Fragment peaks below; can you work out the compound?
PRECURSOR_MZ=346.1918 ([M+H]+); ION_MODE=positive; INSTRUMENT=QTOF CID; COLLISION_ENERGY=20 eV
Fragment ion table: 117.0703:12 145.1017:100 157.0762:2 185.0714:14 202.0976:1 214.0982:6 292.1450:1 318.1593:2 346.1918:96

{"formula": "C22H23N3O", "rdbe": "13", "smiles": "O=C(Cc1ccc(-n2cccn2)cc1)NCc1ccc(C2CCC2)cc1"}
